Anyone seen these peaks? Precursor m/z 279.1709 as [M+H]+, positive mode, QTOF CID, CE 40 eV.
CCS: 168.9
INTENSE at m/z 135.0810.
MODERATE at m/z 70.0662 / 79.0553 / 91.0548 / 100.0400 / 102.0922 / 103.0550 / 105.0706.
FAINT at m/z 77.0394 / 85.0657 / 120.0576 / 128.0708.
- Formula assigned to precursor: C15H23N2O3+
- Assign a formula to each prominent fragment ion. 135.0810 C9H11O+; 105.0706 C8H9+; 103.0550 C8H7+; 102.0922 C5H12NO+; 100.0400 C4H6NO2+; 91.0548 C7H7+; 79.0553 C6H7+; 70.0662 C4H8N+
- If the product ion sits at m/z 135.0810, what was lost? C6H12N2O2
- List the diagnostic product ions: 91.0548 = benzyl/tropylium, 77.0394 = phenyl, 70.0662 = pyrrolinium (proline/pyrrolidine immonium)
- What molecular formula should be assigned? C15H22N2O3
- Structure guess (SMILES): COc1cc(C)cc(CNC(=O)N2CCC(OC)C2)c1
